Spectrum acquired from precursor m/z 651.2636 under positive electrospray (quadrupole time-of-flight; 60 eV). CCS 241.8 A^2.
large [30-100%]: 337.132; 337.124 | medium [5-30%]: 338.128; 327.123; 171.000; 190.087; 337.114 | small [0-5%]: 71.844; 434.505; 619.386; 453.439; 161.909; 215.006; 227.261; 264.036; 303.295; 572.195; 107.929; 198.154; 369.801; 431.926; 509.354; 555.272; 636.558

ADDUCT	[2M+Na]+
FORMULA	C16H18N4O3
SMILES	COC1CC(C(N)=O)N(c2nccc(Oc3ccccc3)n2)C1
NAME	(2S,4S)-4-methoxy-1-(4-phenoxypyrimidin-2-yl)pyrrolidine-2-carboxamide
